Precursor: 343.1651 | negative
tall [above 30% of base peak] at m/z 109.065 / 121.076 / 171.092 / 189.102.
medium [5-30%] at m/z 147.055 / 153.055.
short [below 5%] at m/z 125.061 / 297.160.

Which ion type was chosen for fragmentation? [M-H]-. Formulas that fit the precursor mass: C19H27ClF2O (+1.5 ppm), C18H27F2O2P (+2.0 ppm), C13H29ClN2O6 (+2.8 ppm), C17H23F3N2O2 (+3.5 ppm), C19H24N2O4 (-3.6 ppm); 25 CHNOPSFCl formulas within 5 ppm. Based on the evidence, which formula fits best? C19H24N2O4. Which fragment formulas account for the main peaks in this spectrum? 297.160 C18H21N2O2-; 189.102 C11H13N2O-; 171.092 C11H11N2-; 153.055 C8H9O3-; 147.055 C8H7N2O-; 125.061 C7H9O2-; 121.076 C7H9N2-; 109.065 C7H9O-. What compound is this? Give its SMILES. Cc1c(NC(=O)C2CC2)cccc1NC(=O)C1CCCCC1C(=O)O. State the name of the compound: 2-[({3-[(cyclopropylcarbonyl)amino]-2-methylphenyl}amino)carbonyl]cyclohexanecarboxylic acid. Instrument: Orbitrap ID-X. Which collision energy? NCE 60%.
